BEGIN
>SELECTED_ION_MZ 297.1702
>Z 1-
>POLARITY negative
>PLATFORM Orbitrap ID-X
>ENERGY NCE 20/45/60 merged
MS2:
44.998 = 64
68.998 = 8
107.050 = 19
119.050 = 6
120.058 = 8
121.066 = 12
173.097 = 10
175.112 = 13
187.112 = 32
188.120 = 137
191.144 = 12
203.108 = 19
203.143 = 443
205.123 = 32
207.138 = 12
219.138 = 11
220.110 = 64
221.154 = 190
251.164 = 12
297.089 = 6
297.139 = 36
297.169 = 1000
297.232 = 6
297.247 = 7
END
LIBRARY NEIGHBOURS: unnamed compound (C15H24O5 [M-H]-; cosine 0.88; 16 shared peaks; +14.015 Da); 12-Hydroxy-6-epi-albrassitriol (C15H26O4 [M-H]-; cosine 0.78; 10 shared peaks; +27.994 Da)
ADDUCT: [M+HCOO]-
FORMULA: C15H24O3
PRECURSOR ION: C16H25O5-
FRAGMENTS: 221.154 C14H21O2-, 203.143 C14H19O-, 188.120 C13H16O-
CLASS: Carbonyl compounds
NP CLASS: Terpenoids; Sesquiterpenoids; Drimane sesquiterpenoids
SMILES: CC1(C)CC(O)CC2(C)C(CO)C(C)=CC(=O)C12
NAME: 2alpha,11-dihydroxy-6-oxodrim-7-ene
REPORTED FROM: Aspergillus ustus
